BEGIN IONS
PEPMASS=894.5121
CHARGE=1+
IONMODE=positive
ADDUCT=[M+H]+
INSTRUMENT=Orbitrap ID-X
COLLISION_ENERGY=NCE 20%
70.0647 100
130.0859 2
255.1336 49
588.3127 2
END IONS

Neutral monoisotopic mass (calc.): 893.5051
Molecular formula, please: C50H67N7O8
Deduce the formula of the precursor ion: C50H68N7O8+
Please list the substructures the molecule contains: amide; methoxy; aniline nitrogen; carbamate; benzene ring; pyrrolidine
Deduced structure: COC(=O)NC(C(=O)N1CCCC1C(=O)Nc1ccc(C2CCC(c3ccc(NC(=O)C4CCCN4C(=O)C(NC(=O)OC)C(C)C)cc3)N2c2ccc(C(C)(C)C)cc2)cc1)C(C)C
Library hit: Ombitasvir
